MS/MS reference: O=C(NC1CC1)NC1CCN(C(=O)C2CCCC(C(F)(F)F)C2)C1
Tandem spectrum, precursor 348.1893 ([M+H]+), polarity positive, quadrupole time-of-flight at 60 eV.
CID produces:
111.0608 100
131.0669 81
109.0451 58
87.0919 30
91.0545 26
70.0655 17
103.0362 9
85.0442 9
95.0291 8
113.0716 7
123.0418 6
105.0705 6
Collision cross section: 180.3
